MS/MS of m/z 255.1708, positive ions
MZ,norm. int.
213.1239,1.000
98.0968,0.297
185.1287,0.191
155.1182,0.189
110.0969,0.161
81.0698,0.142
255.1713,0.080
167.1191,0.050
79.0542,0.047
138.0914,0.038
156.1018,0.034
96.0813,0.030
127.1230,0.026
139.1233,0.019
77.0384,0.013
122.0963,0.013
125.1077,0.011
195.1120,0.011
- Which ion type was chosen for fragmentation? [M+H]+
- Top-ranked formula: C13H22N2O3
- What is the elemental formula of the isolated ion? C13H23N2O3+
- Functional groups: amide; lactam; piperazine
- What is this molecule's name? 4-[2-(propan-2-yloxy)acetyl]-decahydroquinoxalin-2-one
- SMILES: CC(C)OCC(=O)N1CC(=O)NC2CCCCC21
- Which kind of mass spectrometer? Bruker timsTOF Pro 2
- Collision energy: 20/40/60 eV combined
- Collision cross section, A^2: 163.0
